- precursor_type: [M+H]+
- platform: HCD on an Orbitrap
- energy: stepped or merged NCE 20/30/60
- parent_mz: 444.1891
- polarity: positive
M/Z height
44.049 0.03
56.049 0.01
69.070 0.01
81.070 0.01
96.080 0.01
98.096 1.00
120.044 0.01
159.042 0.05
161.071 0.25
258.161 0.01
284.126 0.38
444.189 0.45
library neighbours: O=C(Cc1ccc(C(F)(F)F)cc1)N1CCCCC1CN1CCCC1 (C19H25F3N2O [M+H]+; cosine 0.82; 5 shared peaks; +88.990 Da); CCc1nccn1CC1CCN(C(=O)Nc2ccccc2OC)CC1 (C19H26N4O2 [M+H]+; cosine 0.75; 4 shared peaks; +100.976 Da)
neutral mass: 443.1821
formula: C24H24F3N3O2
fragments: 284.126 C15H17F3NO+, 161.071 C9H9N2O+, 159.042 C8H6F3+, 98.096 C6H12N+
groups: amide, benzene ring, piperidine, pyrimidine, trifluoromethyl
smiles: Cc1nc2ccccc2c(=O)n1CC1CCN(C(=O)Cc2cccc(C(F)(F)F)c2)CC1
